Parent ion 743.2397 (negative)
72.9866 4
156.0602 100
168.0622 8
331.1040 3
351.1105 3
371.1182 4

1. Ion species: [2M-H]-
2. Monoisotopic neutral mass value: 372.1232
3. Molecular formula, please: C16H19F3N4OS
4. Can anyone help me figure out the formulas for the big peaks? 168.0622 C9H8F2N-, 156.0602 C6H10N3S-
5. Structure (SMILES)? CC(C)(C)c1nnc(NC(=O)NC(Cc2ccccc2)C(F)(F)F)s1
6. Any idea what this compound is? 3-(5-tert-butyl-1,3,4-thiadiazol-2-yl)-1-(1,1,1-trifluoro-3-phenylpropan-2-yl)urea
7. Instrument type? Bruker timsTOF Pro 2
8. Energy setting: 60 eV
9. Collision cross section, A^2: 259.3
